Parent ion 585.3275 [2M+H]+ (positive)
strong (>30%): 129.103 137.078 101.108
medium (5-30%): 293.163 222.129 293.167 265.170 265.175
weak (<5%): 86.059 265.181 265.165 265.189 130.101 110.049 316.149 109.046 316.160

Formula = C16H21FN2O2
Groups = amide, lactam, benzene ring, aryl fluoride
Smiles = CCC(C(=O)N1CCCNC(=O)C1C)c1ccc(F)cc1
Instrument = Bruker timsTOF Pro 2
Collision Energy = 40 eV
Ccs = 235.8
